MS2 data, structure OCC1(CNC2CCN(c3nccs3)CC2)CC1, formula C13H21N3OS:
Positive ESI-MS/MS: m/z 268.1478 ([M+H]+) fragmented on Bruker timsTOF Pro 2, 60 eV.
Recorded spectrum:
                     mass    Relative intensity (%)                assignment
                 139.0333                        15                  C6H7N2S+
                 125.0167                         3                  C5H5N2S+
                 113.0177                       100                  C4H5N2S+
                 112.0224                         6                   C5H6NS+
                 111.0018                         8                  C4H3N2S+
                  99.0147                         4
                  95.0611                         3                   C5H7N2+
                  86.0062                        31                   C3H4NS+
                  67.0545                         3                     C5H7+
